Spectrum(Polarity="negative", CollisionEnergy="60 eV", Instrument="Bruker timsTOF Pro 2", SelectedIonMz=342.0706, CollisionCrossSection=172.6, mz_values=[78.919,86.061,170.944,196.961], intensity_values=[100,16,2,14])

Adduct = [M-H]-
Formula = C15H22BrNO3
Smiles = CC(C)C(=O)NC(C)c1ccc(Br)cc1OCCCO
Name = N-{1-[4-bromo-2-(3-hydroxypropoxy)phenyl]ethyl}-2-methylpropanamide
